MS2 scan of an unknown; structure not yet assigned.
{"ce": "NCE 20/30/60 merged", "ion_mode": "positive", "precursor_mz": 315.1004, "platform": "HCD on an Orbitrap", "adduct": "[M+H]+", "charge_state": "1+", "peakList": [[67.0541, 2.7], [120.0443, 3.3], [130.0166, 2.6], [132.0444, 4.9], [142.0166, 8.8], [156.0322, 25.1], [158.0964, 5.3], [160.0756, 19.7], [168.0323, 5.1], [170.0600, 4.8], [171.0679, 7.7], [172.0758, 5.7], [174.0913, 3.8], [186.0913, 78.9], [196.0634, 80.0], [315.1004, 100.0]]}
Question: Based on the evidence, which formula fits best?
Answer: C16H15ClN4O
Question: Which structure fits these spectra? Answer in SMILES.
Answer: Clc1cnc(N2CCCC(c3nc4ccccc4o3)C2)nc1
